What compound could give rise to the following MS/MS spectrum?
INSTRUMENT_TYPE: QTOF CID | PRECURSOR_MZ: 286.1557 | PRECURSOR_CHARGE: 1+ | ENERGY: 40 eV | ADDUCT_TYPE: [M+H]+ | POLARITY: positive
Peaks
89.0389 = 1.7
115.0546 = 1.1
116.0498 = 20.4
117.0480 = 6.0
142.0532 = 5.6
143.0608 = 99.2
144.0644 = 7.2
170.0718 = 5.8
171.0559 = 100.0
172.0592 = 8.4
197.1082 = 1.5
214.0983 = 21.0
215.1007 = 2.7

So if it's [M+H]+, the molecule itself is 286.1557 - 1.0073 = 285.1484 Da.
How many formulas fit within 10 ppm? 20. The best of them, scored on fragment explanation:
C7H21FN7O2P +2.1 ppm, 91%
C16H19N3O2 +2.4 ppm, 91%
C9H16FN9O +7.9 ppm, 56%
Parsimony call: C16H19N3O2 (+2.4 ppm, RDBE 9) beats C7H21FN7O2P, which covers the fragments equally but needs more heteroatom kinds.
Assign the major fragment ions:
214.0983 C12H12N3O+, loss of C4H8O
171.0559 C10H7N2O+, loss of C6H13NO
170.0718 C10H8N3+, loss of C6H12O2
143.0608 C9H7N2+, loss of C7H13NO2
116.0498 C8H6N+, loss of C8H14N2O2
Confirmed: CC1(C)COCCN1C(=O)c1cccc(-n2cccn2)c1 (C16H19N3O2).
